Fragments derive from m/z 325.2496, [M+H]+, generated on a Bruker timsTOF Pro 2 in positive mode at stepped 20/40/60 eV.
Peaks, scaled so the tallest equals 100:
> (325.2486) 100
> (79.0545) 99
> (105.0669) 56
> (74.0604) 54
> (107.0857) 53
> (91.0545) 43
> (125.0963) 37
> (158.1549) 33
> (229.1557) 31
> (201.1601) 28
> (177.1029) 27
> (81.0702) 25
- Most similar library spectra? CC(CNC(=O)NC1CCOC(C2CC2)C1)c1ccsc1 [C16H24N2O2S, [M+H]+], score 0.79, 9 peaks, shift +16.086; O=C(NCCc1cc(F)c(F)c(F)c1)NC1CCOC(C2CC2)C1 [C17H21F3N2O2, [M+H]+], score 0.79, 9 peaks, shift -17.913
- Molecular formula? C18H32N2O3
- Assign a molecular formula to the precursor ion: C18H33N2O3+
- functional_groups: urea
- Resolved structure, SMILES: O=C(NCCOC1CCCCCC1)NC1CCOC(C2CC2)C1
